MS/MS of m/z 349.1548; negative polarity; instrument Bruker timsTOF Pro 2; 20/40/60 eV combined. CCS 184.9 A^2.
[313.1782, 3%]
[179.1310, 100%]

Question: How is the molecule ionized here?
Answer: [M+Cl]-
Question: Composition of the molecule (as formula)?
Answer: C16H22N6O
Question: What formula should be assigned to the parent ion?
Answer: C16H22ClN6O-
Question: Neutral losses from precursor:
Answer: ClH (hydrogen chloride) to 313.1782
Question: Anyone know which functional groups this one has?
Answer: tertiary amine, urea, pyridine, piperazine, imidazole
Question: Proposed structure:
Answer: CCN1CCN(C(=O)Nc2cncc(C)c2)CC1c1ncc[nH]1
